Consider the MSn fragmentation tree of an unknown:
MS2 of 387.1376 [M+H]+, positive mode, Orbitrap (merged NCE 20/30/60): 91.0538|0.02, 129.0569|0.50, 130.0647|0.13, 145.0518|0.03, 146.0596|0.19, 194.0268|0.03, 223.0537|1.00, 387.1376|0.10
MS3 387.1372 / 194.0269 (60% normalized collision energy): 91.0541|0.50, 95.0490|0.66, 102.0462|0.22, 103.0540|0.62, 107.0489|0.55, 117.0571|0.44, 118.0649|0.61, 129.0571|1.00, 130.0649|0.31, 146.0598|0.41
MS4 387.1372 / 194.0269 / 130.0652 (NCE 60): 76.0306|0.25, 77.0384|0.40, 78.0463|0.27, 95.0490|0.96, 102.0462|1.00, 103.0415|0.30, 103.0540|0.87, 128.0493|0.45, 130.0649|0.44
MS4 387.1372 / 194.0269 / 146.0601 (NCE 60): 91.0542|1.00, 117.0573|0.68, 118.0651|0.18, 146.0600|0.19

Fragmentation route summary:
C20H23N2O4S+, minus C11H15NO2 gives C9H8NO2S+, minus O2S gives C9H8N+
C20H23N2O4S+, minus C11H15NO2 gives C9H8NO2S+, minus OS gives C9H8NO+
Formula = C20H22N2O4S
Smiles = CCOc1ccc(C(CO)N(C)S(=O)(=O)c2cccc3cnccc23)cc1
